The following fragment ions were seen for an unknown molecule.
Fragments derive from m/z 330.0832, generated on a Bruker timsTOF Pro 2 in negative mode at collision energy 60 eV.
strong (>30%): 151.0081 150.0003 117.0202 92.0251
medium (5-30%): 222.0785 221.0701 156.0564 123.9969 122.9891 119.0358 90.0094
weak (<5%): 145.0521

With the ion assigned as [M-H]-, the free molecule has mass 330.0832 + 1.0073 = 331.0905.
Elemental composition C15H14FN5OS (+0.5 ppm, RDBE 11), picked from 64 formulas within 10 ppm.
Fragment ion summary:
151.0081 C5H3N4S-, loss of C10H10FNO
119.0358 C5H3N4-, loss of C10H10FNOS
117.0202 C5HN4-, loss of C10H12FNOS
Fragments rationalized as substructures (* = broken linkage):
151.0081 *Sc1ncnc2[nH]cnc12
119.0358 *c1ncnc2[nH]cnc12
117.0202 *c1ncnc2[nH]cnc12
Assigned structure Cc1ccc(NC(=O)C(C)Sc2ncnc3[nH]cnc23)c(F)c1; molecular formula C15H14FN5OS.
Why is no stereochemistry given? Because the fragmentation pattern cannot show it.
